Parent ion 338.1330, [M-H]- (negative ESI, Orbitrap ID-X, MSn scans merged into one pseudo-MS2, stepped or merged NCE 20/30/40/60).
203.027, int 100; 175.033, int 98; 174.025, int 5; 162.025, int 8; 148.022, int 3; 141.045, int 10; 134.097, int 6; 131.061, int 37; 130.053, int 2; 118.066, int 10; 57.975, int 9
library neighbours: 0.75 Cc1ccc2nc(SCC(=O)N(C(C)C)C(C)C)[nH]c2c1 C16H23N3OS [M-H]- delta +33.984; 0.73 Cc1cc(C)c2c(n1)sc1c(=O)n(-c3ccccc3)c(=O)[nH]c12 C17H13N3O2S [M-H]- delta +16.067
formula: C19H21N3OS
fragments: 203.027 C10H7N2OS-; 175.033 C9H7N2S-; 162.025 C8H6N2S-; 131.061 C8H7N2-; 118.066 C8H8N-
smiles: Cc1cccc2[nH]c(SCC(=O)N(c3ccccc3)C(C)C)nc12
